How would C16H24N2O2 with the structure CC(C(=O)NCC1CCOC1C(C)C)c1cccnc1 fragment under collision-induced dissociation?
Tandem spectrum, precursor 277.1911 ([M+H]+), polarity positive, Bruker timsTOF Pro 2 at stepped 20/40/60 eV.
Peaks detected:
[67.054, 3], [77.039, 6], [78.034, 10], [79.042, 8], [79.054, 4], [81.070, 3], [83.086, 3], [106.065, 100], [109.101, 10], [126.128, 5], [127.112, 4], [134.061, 37], [151.087, 20], [163.087, 4], [259.180, 4], [277.192, 92]
